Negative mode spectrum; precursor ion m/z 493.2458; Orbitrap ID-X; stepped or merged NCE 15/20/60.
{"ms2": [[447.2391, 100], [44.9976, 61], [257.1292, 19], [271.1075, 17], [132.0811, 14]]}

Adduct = [M+HCOO]-
Formula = C26H32N4O3
Fragments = 447.2391 C26H31N4O3-; 271.1075 C15H15N2O3-; 257.1292 C15H17N2O2-
Smiles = Cc1cccc(N2CCN(C(=O)C3CC(=O)N(c4cccc(NC(=O)C(C)C)c4)C3)CC2)c1
Name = 2-METHYL-N-(3-{4-[4-(3-METHYLPHENYL)PIPERAZINE-1-CARBONYL]-2-OXOPYRROLIDIN-1-YL}PHENYL)PROPANAMIDE
